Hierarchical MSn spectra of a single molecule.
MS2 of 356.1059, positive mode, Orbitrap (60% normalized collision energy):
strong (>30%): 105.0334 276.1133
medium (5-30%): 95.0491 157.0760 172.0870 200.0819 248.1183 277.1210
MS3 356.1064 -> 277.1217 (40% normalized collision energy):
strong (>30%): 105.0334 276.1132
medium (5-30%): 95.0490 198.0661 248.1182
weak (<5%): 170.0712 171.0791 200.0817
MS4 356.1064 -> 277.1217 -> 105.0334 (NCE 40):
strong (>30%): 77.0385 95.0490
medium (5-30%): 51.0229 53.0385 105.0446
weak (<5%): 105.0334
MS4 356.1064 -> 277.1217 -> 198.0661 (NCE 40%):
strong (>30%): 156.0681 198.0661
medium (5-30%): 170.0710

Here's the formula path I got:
C18H18N3O3S+ -(CH3O2S)-> C17H15N3O+ -(C10H10N3)-> C7H5O+
C18H18N3O3S+ -(CH3O2S)-> C17H15N3O+ -(C6H7)-> C11H8N3O+
What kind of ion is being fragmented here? [M+H]+. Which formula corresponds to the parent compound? C18H17N3O3S. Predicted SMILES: Cn1ccnc1-c1cccc(NC(=O)c2ccc(S(C)(=O)=O)cc2)c1.
